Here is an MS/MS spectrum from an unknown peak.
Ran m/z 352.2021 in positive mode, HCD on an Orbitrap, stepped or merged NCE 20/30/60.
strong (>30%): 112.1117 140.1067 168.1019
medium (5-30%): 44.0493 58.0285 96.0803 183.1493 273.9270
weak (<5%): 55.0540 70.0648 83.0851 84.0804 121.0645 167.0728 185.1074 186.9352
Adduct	[M+H]+
Formula	C21H25N3O2
Rdbe	11
Groups	amide; lactam; benzene ring; pyridine
Smiles	O=C(CN1CCCCCCC1=O)NC(c1ccccc1)c1ccccn1
